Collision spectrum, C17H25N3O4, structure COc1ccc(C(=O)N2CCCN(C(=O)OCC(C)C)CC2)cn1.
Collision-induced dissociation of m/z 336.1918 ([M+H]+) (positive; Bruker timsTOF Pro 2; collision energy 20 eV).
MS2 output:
large (30-100%):
136.040 [C7H6NO2+]; 336.192 [C17H26N3O4+]
medium (5-30%):
280.130 [C13H18N3O4+]; 236.140 [C12H18N3O2+]; 127.087 [C6H11N2O+]; 262.119 [C13H16N3O3+]
CCS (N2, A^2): 182.6
